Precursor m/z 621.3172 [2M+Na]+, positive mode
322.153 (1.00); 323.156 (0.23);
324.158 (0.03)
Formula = C17H21N3O2
Instrument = Bruker timsTOF Pro 2
Collision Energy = 20 eV
Ccs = 249.7
